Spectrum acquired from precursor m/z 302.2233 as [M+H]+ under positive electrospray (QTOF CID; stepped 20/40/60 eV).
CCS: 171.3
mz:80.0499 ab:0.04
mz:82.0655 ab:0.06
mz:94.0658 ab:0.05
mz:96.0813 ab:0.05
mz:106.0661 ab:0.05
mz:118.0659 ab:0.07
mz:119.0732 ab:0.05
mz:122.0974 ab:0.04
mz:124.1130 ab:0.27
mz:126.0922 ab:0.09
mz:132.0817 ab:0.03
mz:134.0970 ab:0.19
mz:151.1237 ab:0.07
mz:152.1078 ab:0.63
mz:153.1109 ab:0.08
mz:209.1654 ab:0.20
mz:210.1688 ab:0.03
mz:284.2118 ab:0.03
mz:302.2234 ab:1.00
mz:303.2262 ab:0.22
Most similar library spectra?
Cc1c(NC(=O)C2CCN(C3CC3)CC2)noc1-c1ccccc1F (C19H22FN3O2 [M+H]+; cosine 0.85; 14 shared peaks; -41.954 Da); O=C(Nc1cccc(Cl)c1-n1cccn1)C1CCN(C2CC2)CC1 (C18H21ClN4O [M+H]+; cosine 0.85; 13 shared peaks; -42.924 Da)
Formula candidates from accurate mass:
C15H28FN3O2 (-1.8 ppm), C18H27N3O (+2.0 ppm), C16H32NO2P (-3.5 ppm), C13H27F4N3 (+6.4 ppm); 8 CHNOPSFCl formulas within 10 ppm
From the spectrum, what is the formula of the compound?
C18H27N3O
What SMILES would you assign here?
CC(CNc1ccccc1)NC(=O)C1CCN(C2CC2)CC1
What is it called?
1-cyclopropyl-N-[1-(phenylamino)propan-2-yl]piperidine-4-carboxamide
